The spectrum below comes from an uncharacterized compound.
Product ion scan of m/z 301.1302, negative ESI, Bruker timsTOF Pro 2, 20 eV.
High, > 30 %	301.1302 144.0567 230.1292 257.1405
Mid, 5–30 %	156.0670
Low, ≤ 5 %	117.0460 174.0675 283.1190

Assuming [M-H]-, subtracting the adduct gives 301.1302 + 1.0073 = 302.1375 Da for the neutral.
Candidate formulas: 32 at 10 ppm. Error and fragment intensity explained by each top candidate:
C15H18N4O3 -1.4 ppm, 100%
C9H19N8O2P +2.0 ppm, 100%
C13H23N2O4P -6.8 ppm, 100%
C14H23ClN2O3 -7.4 ppm, 98%
Rather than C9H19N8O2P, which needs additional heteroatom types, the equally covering C15H18N4O3 is selected (-1.4 ppm, RDBE 9).
Identify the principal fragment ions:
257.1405 C14H17N4O-, loss of carbon dioxide (CO2)
156.0670 C7H10NO3-, loss of C8H7N3
144.0567 C8H6N3-, loss of C7H11NO3
Here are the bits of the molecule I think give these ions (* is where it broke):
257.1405 *C(NC(=O)c1cnn(-c2cccnc2)c1)C(C)CC
156.0670 *C(=O)NC(C(=O)O)C(C)CC
144.0567 *c1cnn(-c2cccnc2)c1
Best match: (2S,3S)-3-methyl-2-{[1-(pyridin-3-yl)-1H-pyrazol-4-yl]formamido}pentanoic acid (C15H18N4O3), SMILES CCC(C)C(NC(=O)c1cnn(-c2cccnc2)c1)C(=O)O
